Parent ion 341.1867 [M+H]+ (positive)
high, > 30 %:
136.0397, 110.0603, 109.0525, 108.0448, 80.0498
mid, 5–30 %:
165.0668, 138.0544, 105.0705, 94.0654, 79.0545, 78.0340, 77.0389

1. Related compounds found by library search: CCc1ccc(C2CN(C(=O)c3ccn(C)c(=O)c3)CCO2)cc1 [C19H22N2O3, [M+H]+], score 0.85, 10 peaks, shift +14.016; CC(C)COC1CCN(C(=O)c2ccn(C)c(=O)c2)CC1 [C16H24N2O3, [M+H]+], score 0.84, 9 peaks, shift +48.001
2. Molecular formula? C20H24N2O3
3. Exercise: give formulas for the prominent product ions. 165.0668 C8H9N2O2+, 136.0397 C7H6NO2+, 110.0603 C6H8NO+, 109.0525 C6H7NO+, 108.0448 C6H6NO+, 105.0705 C8H9+, 80.0498 C5H6N+, 78.0340 C5H4N+
4. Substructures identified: amide, benzene ring, pyridine, piperidine
5. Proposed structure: Cn1ccc(C(=O)N2CCC(OCCc3ccccc3)CC2)cc1=O
6. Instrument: Bruker timsTOF Pro 2
7. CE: 60 eV
8. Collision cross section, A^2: 176.6
